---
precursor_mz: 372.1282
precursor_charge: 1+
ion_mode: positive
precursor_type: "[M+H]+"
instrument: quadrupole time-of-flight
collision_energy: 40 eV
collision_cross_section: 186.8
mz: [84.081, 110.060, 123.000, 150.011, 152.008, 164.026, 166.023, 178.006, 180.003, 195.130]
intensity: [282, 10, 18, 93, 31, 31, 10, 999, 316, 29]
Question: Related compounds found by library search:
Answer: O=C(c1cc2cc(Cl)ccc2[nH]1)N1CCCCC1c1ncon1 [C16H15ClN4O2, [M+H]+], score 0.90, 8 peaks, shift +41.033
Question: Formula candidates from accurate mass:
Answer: C12H17F4N5O4 (-2.0 ppm), C20H19ClFN3O (+2.3 ppm), C18H15F2N5O2 (+4.2 ppm), C18H13N9O (-9.1 ppm); 98 CHNOPSFCl formulas within 10 ppm
Question: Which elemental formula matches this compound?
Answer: C20H19ClFN3O
Question: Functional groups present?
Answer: amide, aniline nitrogen, benzene ring, indole, piperidine, aryl fluoride, aryl chloride
Question: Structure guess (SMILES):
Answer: O=C(c1[nH]c2ccccc2c1Cl)N1CCC(Nc2ccc(F)cc2)CC1
